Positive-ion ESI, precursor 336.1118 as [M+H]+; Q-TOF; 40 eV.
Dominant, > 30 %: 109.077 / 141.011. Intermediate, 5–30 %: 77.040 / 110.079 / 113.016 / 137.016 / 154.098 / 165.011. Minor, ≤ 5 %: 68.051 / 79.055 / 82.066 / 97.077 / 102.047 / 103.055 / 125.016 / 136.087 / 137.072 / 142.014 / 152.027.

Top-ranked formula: C16H18ClN3O3. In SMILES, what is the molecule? C(=O)(Cn1nc(C)cc1C)NC(CC(=O)O)c1ccccc1Cl.
